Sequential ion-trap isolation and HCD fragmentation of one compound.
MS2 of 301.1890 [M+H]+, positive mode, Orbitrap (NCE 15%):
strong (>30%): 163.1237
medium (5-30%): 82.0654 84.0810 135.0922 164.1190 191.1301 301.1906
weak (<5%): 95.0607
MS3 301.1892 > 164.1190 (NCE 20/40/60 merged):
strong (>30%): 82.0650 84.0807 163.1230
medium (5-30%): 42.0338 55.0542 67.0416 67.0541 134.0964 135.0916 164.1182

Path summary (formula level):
C14H21N8+ -(C5H7N5)-> C9H14N3+
formula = C14H20N8
smiles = c1c(C2CC2)nnn1C1CCN(Cc2nnnn2C2CC2)C1
